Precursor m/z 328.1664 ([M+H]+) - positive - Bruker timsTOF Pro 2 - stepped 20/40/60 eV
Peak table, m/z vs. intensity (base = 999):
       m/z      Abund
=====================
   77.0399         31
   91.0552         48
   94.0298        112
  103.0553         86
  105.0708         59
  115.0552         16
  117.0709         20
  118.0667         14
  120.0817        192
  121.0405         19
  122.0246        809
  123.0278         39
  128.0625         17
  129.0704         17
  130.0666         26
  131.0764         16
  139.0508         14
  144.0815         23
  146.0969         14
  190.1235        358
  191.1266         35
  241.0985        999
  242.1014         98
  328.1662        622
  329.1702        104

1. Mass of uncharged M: 327.1583
2. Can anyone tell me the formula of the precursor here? C18H22N3O3+
3. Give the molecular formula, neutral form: C18H21N3O3
4. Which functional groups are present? amide, tertiary amine, benzene ring, pyridine, morpholine
5. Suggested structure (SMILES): O=C(NC(CN1CCOCC1)c1ccccc1)c1ccc(O)nc1
